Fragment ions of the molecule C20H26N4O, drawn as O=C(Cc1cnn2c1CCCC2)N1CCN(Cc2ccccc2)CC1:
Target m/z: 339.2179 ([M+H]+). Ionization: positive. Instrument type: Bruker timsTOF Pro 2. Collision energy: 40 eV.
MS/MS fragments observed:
135.0926 (I=999) <C8H11N2+>,
91.0546 (I=638) <C7H7+>,
225.1395 (I=415),
177.1396 (I=193) <C11H17N2+>,
163.0872 (I=99) <C9H11N2O+>,
107.0610 (I=86) <C6H7N2+>,
85.0764 (I=51) <C4H9N2+>,
183.0927 (I=44) <C12H11N2+>,
253.1341 (I=42),
339.2177 (I=28) <C20H27N4O+>,
232.1452 (I=21) <C13H18N3O+>,
87.0919 (I=20) <C4H11N2+>
Ion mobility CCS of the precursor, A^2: 182.1
